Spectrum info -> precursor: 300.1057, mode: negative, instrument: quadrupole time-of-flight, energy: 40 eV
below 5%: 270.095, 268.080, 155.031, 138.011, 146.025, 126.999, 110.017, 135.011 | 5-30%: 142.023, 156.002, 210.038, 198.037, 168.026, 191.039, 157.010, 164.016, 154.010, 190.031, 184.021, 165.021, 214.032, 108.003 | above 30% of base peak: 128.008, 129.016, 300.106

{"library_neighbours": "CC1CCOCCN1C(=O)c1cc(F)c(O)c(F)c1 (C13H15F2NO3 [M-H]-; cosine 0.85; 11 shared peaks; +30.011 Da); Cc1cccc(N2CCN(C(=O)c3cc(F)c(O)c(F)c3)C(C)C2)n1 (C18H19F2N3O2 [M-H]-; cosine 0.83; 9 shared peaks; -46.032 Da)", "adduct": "[M-H]-", "formula": "C14H17F2NO4", "groups": "amide; phenol; methoxy; benzene ring; morpholine; aryl fluoride", "smiles": "COCCC1COCCN1C(=O)c1ccc(O)c(F)c1F"}
